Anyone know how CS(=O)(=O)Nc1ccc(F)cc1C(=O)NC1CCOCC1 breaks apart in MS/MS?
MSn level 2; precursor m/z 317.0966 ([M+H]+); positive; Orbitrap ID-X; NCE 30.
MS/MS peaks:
  216.012 ... 100 (C8H7FNO3S+)
  238.111 ... 56 (C12H15FN2O2+)
  102.091 ... 37 (C5H12NO+)
  85.064 ... 24 (C5H9O+)
  154.053 ... 21
  100.075 ... 14 (C5H10NO+)
  138.035 ... 12 (C7H5FNO+)
  220.101 ... 12
  166.995 ... 11
  181.077 ... 11 (C9H10FN2O+)
  152.050 ... 10 (C8H7FNO+)
  234.023 ... 8
  67.054 ... 7 (C5H7+)
  167.037 ... 7
  72.080 ... 7 (C4H10N+)
